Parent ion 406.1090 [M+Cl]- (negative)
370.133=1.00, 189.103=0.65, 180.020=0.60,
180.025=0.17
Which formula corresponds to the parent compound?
C20H22ClN3O2
Which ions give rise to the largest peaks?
370.133 C20H21ClN3O2-, 189.103 C11H13N2O-
Which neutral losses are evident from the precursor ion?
ClH (hydrogen chloride) to 370.133
Deduced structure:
O=C(CCN1CCCC1C(=O)Nc1ccccc1)Nc1cccc(Cl)c1
MS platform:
Bruker timsTOF Pro 2
Which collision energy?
20 eV
CCS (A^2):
198.2
